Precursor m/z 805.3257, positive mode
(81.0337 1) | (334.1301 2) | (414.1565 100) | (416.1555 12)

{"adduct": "[2M+Na]+", "neutral_mass": "391.1678", "formula": "C18H25N5O3S", "smiles": "CC(C)c1nnc(SCCCN2C(=O)NC(C)(C)C2=O)n1Cc1ccco1", "instrument": "Bruker timsTOF Pro 2", "collision_energy": "60 eV", "ccs": "277.9"}
